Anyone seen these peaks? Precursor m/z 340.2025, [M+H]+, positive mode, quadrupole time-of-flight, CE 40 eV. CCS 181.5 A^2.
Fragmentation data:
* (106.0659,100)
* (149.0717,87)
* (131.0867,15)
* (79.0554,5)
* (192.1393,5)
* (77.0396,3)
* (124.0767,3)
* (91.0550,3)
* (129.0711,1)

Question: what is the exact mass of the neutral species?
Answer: 339.1947
Question: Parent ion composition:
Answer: C20H26N3O2+
Question: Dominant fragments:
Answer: 192.1393 C12H18NO+, 149.0717 C8H9N2O+, 131.0867 C10H11+, 106.0659 C7H8N+, 79.0554 C6H7+
Question: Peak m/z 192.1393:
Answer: C12H18NO+
Question: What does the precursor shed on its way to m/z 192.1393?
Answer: C8H8N2O
Question: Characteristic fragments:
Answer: 91.0550 = benzyl/tropylium; 77.0396 = phenyl
Question: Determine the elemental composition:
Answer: C20H25N3O2
Question: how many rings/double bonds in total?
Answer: 10
Question: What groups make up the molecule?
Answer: urea, benzene ring, pyridine, morpholine
Question: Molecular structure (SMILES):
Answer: Cc1cccc(CNC(=O)N2CCOC(CCc3ccccc3)C2)n1
